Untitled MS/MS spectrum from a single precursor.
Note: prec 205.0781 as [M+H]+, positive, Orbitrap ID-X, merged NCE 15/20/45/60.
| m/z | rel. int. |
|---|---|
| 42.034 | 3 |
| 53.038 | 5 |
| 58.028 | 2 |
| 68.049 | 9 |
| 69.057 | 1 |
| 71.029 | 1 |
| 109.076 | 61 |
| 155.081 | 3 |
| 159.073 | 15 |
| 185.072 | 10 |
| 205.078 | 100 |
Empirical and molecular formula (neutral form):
C8H10F2N2O2
Assigned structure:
Cc1nn(C(F)F)c(C)c1CC(=O)O
Compound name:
2-[1-(difluoromethyl)-3,5-dimethyl-1H-pyrazol-4-yl]acetic acid
